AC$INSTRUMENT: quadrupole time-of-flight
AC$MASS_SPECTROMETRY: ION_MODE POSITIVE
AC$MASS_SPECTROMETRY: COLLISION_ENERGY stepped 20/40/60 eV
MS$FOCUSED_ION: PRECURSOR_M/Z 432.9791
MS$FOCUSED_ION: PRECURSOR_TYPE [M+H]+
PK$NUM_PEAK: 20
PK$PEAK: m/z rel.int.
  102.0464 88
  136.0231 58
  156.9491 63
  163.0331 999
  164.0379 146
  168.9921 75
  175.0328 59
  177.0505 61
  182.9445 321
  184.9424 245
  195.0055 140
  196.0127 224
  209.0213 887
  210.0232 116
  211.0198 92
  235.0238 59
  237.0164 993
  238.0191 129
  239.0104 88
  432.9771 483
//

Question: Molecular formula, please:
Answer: C17H13BrN4OS2
Question: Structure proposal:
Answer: Cc1sc2ncnc(SCc3nnc(-c4ccccc4Br)o3)c2c1C
